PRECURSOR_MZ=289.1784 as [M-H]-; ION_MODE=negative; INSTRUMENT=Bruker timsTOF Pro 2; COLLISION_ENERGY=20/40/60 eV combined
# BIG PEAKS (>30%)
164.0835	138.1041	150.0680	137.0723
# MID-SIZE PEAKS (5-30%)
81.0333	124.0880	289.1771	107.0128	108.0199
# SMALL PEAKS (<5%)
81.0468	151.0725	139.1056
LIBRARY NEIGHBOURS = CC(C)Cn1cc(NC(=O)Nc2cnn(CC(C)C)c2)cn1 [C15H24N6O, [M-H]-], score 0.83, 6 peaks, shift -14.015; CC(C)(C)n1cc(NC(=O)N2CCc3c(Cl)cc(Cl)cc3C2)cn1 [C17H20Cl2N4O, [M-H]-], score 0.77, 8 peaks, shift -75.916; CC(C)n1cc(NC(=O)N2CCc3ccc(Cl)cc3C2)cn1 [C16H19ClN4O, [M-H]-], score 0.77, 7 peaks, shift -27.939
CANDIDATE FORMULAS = C14H22N6O (+0.6 ppm), C11H23FN6O2 (-3.4 ppm), C19H24F2 (+3.7 ppm); 13 CHNOPSFCl formulas within 10 ppm
FORMULA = C14H22N6O
FRAGMENTS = 164.0835 C8H10N3O-, 150.0680 C7H8N3O-, 138.1041 C7H12N3-, 137.0723 C7H9N2O-, 124.0880 C6H10N3-
SMILES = Cc1nn(C)c(C)c1NC(=O)Nc1cnn(CC(C)C)c1
